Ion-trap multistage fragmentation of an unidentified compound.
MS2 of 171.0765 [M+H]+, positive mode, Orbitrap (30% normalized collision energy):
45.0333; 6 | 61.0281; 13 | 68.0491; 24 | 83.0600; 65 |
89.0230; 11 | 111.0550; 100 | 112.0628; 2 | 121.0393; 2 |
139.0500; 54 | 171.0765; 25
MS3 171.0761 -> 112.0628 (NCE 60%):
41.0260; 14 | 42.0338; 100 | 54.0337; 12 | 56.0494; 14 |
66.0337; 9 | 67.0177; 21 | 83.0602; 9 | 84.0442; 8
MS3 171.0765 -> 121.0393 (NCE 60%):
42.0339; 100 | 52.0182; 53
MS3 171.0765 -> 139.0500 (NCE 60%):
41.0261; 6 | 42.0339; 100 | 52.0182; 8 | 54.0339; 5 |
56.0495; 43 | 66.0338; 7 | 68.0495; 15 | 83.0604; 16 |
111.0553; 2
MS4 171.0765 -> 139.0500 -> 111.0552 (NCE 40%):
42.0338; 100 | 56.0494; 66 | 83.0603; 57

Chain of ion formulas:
C7H11N2O3+ -(C2H3O2)-> C5H8N2O+
C7H11N2O3+ -(CH6O2)-> C6H5N2O+
C7H11N2O3+ -(CH4O)-> C6H7N2O2+ -(CO)-> C5H7N2O+
FORMULA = C7H10N2O3
SMILES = COC(C(=O)O)c1cnn(C)c1
